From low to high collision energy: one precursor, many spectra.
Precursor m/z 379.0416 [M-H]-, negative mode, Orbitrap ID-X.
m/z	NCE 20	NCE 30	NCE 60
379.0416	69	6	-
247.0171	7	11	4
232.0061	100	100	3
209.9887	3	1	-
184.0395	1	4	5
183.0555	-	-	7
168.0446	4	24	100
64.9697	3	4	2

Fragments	247.0171 C11H7N2O3S-
Formula	C16H16N2O5S2
Smiles	O=C1Nc2ccc(S(=O)(=O)NC(CCSC)C(=O)O)c3cccc1c23
